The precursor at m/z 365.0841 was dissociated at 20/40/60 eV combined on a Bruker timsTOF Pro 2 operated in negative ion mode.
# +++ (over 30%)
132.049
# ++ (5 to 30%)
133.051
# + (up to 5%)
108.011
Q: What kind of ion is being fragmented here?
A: [M+HCOO]-
Q: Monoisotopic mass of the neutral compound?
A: 320.0864
Q: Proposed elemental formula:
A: C12H20N2O4S2
Q: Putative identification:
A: 2-({[5-(dimethylsulfamoyl)furan-2-yl]methyl}sulfanyl)-N-propylacetamide
Q: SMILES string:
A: CCCNC(=O)CSCc1ccc(S(=O)(=O)N(C)C)o1
